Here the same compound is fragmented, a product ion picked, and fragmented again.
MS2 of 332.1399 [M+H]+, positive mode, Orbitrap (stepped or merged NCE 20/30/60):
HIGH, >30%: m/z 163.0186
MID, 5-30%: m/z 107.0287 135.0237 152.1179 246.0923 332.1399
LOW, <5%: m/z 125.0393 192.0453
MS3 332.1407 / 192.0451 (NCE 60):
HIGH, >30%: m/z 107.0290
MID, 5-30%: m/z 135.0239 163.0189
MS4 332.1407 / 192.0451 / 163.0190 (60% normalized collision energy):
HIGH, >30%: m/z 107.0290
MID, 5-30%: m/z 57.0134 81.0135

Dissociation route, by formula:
C17H19FN3O3+, minus C7H12N2O gives C10H7FNO2+, minus CH3N gives C9H4FO2+
{"formula": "C17H18FN3O3", "smiles": "O=C(c1cc(F)cc2ccoc12)N1CCC(N2CCNC2=O)CC1"}
